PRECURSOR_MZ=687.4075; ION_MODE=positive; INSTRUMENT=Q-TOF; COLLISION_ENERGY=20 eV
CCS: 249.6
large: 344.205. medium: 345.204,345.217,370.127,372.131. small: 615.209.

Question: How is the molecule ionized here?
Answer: [2M+H]+
Question: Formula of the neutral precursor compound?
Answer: C18H25N5O2
